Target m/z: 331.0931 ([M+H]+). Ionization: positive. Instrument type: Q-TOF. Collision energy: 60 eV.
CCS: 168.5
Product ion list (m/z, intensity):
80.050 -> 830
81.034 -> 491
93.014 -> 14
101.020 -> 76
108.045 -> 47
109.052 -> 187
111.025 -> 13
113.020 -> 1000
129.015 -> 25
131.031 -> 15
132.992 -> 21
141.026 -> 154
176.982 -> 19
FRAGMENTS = 113.020 C6H3F2+, 81.034 C5H5O+, 80.050 C5H6N+
FORMULA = C14H16F2N2O3S
RDBE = 7
SMILES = CN(C)C(CNS(=O)(=O)c1cc(F)ccc1F)c1ccco1
